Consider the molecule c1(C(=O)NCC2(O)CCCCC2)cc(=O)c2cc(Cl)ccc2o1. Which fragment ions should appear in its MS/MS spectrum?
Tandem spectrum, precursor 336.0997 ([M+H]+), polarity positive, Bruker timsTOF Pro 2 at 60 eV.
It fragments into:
m/z:
181.006 179.998 154.990 138.995 126.995 125.016 123.000 118.042 111.000 99.000 95.086 89.039
rel_int:
100 7 37 16 9 59 26 10 40 12 9 9
ann:
[C9H6ClO2+] [C9H5ClO2+] - - - [C7H6Cl+] - - - - [C7H11+] -
Collision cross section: 281.7
